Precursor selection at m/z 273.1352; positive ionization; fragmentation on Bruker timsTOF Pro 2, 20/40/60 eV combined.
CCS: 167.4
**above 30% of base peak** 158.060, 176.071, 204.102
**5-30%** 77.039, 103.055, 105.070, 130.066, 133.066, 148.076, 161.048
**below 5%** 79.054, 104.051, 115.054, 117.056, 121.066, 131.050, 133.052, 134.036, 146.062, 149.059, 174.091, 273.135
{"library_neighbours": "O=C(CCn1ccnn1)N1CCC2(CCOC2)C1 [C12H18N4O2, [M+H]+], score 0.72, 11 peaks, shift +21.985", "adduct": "[M+H]+", "candidate_formulas": "C6H18ClFN8O (+1.1 ppm), C9H19F3N4S (-1.2 ppm), C14H16N4O2 (+2.2 ppm), C9H17ClN8 (+5.3 ppm); 19 CHNOPSFCl formulas within 10 ppm", "formula": "C14H16N4O2", "fragments": "204.102 C12H14NO2+; 176.071 C10H10NO2+; 158.060 C10H8NO+", "smiles": "O=C(CCn1ccnn1)N1CCc2ccc(O)cc2C1", "name": "1-(7-hydroxy-1,2,3,4-tetrahydroisoquinolin-2-yl)-3-(1H-1,2,3-triazol-1-yl)propan-1-one"}
